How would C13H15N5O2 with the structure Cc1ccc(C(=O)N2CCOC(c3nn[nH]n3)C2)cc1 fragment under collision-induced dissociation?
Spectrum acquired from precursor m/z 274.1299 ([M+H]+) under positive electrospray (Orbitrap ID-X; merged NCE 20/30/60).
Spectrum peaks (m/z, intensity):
<pre>
119.0489 1.00 <C8H7O+>
91.0544 0.32 <C7H7+>
109.0651 0.19
274.1300 0.04 <C13H16N5O2+>
65.0387 0.03
204.1016 0.02 <C12H14NO2+>
</pre>
